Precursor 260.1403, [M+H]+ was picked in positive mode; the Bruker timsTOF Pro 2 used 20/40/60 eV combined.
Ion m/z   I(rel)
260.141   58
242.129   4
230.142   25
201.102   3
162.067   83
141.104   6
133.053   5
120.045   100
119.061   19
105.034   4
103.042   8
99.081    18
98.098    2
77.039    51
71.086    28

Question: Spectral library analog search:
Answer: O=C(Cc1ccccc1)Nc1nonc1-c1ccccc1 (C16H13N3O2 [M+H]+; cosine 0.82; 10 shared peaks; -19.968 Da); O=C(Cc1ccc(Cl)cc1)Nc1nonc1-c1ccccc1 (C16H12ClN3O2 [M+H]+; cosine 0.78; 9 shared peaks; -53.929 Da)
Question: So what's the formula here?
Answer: C14H17N3O2
Question: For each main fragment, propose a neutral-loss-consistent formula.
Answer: 242.129 C14H16N3O+; 162.067 C8H8N3O+; 119.061 C7H7N2+; 99.081 C6H11O+; 77.039 C6H5+; 71.086 C5H11+
Question: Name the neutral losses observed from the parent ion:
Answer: H2O (water) to 242.129
Question: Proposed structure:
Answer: c1cccc(-c2nonc2NC(=O)C(CC)CC)c1
